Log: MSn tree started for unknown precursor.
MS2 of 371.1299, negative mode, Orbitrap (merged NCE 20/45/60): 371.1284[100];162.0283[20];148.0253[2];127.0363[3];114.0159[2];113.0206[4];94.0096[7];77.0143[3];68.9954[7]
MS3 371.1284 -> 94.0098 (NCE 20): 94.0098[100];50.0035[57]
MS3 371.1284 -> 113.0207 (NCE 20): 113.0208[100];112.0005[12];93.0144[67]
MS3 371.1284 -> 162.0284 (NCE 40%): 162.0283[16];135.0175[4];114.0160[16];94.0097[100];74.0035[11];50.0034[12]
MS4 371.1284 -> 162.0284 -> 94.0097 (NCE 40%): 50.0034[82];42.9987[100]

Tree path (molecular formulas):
C17H16F5N4- -(C11H13F3N4)-> C6H3F2-
C17H16F5N4- -(C12H13F2N)-> C5H3F3N3-
Name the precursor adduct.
[M-H]-
MolecularFormula:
C17H17F5N4
What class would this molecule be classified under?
Piperidines / Benzylpiperidines
Translate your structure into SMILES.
Fc1ccc(CN2CCC(Nc3ccc(C(F)(F)F)nn3)CC2)cc1F
